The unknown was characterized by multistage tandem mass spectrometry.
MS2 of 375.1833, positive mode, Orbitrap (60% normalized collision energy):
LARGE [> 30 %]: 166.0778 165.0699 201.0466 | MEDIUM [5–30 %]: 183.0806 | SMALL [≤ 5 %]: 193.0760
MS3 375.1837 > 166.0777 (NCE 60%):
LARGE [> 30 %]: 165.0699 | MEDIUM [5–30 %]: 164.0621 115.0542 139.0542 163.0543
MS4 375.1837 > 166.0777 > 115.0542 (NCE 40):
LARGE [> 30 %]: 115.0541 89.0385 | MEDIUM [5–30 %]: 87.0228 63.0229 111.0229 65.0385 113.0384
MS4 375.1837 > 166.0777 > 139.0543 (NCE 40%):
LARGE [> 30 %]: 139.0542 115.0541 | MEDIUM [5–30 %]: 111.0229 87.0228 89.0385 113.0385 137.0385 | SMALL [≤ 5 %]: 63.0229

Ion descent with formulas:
C21H28ClN2O2+ -(C8H18ClN2O2)-> C13H10+ -(C4H3)-> C9H7+
C21H28ClN2O2+ -(C8H18ClN2O2)-> C13H10+ -(C2H3)-> C11H7+
1. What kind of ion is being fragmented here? [M+H]+
2. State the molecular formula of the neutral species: C21H27ClN2O2
3. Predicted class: Benzene and substituted derivatives / Diphenylmethanes
4. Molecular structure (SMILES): OCCOCCN1CCN(C(c2ccccc2)c2ccc(Cl)cc2)CC1
5. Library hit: hydroxyzine
